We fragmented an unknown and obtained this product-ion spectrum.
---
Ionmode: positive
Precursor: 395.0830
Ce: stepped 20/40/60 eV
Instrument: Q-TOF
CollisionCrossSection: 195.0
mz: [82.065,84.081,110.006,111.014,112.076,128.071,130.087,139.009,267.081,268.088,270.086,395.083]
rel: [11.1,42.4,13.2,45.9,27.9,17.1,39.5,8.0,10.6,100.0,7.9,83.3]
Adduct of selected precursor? [M+H]+
Determine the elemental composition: C18H19ClN2O4S
Structural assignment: Clc1ccc(OCc2nc(CC(=O)N3CCC(C)(C(=O)O)C3)cs2)cc1
